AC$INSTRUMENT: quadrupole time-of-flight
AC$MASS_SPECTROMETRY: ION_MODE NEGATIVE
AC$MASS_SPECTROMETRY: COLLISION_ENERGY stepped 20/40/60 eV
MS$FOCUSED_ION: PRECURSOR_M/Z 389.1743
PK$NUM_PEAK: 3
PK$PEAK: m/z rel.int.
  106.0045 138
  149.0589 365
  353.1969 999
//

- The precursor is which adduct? [M+Cl]-
- So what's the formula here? C20H26N4O2
- Proposed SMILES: Cc1ccc(C(CNc2oc(C(C)C)nc2C#N)N2CCOCC2)cc1
